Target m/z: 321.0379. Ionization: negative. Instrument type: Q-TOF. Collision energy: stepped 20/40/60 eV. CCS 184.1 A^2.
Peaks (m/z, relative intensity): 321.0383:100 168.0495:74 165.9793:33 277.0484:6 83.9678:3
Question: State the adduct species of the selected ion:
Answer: [M-H]-
Question: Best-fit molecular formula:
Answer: C14H14N2O3S2
Question: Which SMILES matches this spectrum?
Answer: O=C(O)C1CCN(C(=O)c2csc(-c3cccs3)n2)CC1
